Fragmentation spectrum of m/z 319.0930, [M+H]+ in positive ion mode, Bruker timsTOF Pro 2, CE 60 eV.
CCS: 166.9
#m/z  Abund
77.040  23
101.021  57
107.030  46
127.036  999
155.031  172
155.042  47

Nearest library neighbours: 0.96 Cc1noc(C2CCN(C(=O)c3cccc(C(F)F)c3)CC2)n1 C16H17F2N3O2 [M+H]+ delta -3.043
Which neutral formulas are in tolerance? C13H16F2N2O3S (+2.4 ppm), C18H19ClOS (+3.8 ppm), C12H19Cl2F3N2 (-6.3 ppm), C15H14F4O3 (-6.9 ppm); 72 CHNOPSFCl formulas within 10 ppm
Which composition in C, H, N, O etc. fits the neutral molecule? C13H16F2N2O3S
Major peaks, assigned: 155.031 C8H5F2O+, 127.036 C7H5F2+
Inferred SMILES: NS(=O)(=O)C1CCCN(C(=O)c2ccc(C(F)F)cc2)C1
Library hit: 1-[4-(difluoromethyl)benzoyl]piperidine-3-sulfonamide
